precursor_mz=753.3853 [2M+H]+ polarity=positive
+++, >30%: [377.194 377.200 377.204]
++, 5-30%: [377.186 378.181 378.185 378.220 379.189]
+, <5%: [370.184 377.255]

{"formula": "C22H24N4O2", "precursor_ion": "C44H49N8O4+", "instrument": "Bruker timsTOF Pro 2", "collision_energy": "20 eV", "ccs": "255.5"}
